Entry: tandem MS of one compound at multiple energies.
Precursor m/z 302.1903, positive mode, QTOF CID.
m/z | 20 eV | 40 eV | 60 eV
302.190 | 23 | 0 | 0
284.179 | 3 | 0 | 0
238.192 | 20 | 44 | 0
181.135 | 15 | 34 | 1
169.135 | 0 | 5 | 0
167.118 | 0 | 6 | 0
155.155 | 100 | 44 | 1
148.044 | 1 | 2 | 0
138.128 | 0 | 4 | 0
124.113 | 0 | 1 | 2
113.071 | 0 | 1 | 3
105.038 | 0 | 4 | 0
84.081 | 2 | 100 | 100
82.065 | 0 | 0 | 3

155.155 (C9H19N2+) rules the low-energy spectrum, and 84.081 (C5H10N+) rules the high-energy one.
adduct	[M+H]+
formula	C14H27N3O2S
smiles	CC(CS(C)=O)NC(=O)N1CCC(CN2CCCC2)C1
name	N-(1-methanesulfinylpropan-2-yl)-3-[(pyrrolidin-1-yl)methyl]pyrrolidine-1-carboxamide
